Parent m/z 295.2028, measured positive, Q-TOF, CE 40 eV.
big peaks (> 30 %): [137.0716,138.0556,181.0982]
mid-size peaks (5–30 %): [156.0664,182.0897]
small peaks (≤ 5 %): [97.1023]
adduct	[M+H]+
formula	C16H26N2O3
groups	amide
smiles	CC(C)c1cc(C(=O)N2CCOC(C(C)(C)C)CC2)no1
